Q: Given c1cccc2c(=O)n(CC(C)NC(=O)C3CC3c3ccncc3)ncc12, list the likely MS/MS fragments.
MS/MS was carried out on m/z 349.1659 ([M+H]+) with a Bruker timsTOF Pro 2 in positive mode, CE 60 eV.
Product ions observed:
m/z & Intensity & label \\
118.0655 & 100.0 & C8H8N+ \\
117.0578 & 95.2 & C8H7N+ \\
91.0550 & 83.6 & C7H7+ \\
146.0603 & 51.2 & C9H8NO+ \\
147.0566 & 40.9 & C8H7N2O+ \\
187.0870 & 29.2 & C11H11N2O+ \\
132.0448 & 23.1 & C8H6NO+ \\
159.0560 & 19.7 & C9H7N2O+ \\
